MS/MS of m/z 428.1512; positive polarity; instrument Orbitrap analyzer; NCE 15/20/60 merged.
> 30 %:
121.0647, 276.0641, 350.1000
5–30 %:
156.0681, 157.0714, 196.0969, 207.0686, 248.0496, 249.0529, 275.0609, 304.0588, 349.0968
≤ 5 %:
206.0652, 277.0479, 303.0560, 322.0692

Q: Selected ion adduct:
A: [M+H]+
Q: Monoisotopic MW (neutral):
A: 427.1453
Q: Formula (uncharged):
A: C23H25NO5S
Q: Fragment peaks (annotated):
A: 275.0609 C14H13NO3S+; 121.0647 C8H9O+
Q: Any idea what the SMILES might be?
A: COc1ccc(CN(C(=O)Cc2cccs2)c2cc(OC)c(OC)c(OC)c2)cc1
Q: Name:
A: VII-31
